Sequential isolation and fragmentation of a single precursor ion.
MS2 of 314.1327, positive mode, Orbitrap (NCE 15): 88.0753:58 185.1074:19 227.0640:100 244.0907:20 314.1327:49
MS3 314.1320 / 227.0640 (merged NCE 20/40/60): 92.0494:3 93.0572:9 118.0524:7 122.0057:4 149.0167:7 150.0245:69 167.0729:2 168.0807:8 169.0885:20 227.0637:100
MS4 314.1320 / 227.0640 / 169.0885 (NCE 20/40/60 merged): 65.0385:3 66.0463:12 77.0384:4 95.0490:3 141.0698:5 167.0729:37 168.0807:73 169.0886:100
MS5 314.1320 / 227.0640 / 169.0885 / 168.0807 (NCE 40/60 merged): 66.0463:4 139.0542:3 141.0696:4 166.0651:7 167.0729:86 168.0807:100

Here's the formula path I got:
C17H20N3OS+, minus C4H9NO gives C13H11N2S+, minus CNS gives C12H11N+, minus H gives C12H10N+
{"adduct": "[M+H]+", "formula": "C17H19N3OS", "smiles": "CC(C)C(=O)NC(=S)Nc1ccc(Nc2ccccc2)cc1"}
